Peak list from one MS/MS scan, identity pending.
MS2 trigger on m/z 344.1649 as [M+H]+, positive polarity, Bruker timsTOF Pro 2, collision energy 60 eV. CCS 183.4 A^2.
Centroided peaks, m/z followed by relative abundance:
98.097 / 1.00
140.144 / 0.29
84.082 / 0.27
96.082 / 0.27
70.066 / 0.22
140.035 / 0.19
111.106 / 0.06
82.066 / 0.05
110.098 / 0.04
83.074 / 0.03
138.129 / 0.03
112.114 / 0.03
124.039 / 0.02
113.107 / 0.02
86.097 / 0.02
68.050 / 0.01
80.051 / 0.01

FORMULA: C15H25N3O4S
SMILES: CCCCN1CCC(NS(=O)(=O)c2cc(C(=O)O)n(C)c2)CC1
NAME: 4-[(1-butylpiperidin-4-yl)sulfamoyl]-1-methyl-1H-pyrrole-2-carboxylic acid
